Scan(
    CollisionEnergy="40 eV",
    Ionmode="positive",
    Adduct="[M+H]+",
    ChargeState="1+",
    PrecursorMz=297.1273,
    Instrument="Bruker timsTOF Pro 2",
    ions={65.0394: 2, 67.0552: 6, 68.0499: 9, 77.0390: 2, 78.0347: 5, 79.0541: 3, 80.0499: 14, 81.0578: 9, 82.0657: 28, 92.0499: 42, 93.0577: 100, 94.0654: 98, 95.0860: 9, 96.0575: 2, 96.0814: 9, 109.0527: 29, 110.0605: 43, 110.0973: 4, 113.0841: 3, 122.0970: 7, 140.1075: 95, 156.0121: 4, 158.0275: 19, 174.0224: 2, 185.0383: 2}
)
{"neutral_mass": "296.1195", "precursor_ion": "C14H21N2O3S+", "fragments": "158.0275 C6H8NO2S+; 140.1075 C8H14NO+; 110.0605 C6H8NO+; 109.0527 C6H7NO+; 94.0654 C6H8N+; 93.0577 C6H7N+; 92.0499 C6H6N+; 82.0657 C5H8N+", "formula": "C14H20N2O3S", "rdbe": "6", "groups": "sulfonamide, pyridine, pyrrolidine", "smiles": "Cc1ccc(S(=O)(=O)N2CCC(C3CCOC3)C2)cn1"}
